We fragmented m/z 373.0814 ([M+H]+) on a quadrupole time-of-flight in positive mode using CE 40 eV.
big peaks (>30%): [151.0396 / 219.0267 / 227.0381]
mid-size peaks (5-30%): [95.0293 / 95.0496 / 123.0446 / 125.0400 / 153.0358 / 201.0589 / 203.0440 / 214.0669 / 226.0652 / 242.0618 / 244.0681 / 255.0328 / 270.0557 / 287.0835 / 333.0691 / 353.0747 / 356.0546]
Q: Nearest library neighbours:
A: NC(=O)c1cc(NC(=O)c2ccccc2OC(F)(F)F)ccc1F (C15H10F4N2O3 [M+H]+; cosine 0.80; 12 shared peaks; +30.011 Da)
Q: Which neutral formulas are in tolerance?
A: C16H12F4N2O4 (+2.2 ppm), C16H21ClN2O2S2 (+2.2 ppm), C15H20Cl2F2O4 (+9.3 ppm), C12H8F4N8O2 (+9.4 ppm), C12H17ClN8S2 (+9.4 ppm); 170 CHNOPSFCl formulas within 10 ppm
Q: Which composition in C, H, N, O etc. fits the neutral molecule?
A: C16H12F4N2O4
Q: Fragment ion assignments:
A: 356.0546 C16H10F4NO4+, 333.0691 C16H11F2N2O4+, 270.0557 C15H9FNO3+, 255.0328 C14H6FNO3+, 219.0267 C9H6F3O3+, 125.0400 C7H6FO+, 123.0446 C7H7O2+, 95.0496 C6H7O+
Q: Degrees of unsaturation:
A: 10
Q: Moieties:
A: amide, methoxy, benzene ring, trifluoromethyl, aryl fluoride
Q: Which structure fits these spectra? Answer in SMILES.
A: COc1ccc(OC(F)(F)F)c(C(=O)Nc2ccc(F)c(C(N)=O)c2)c1
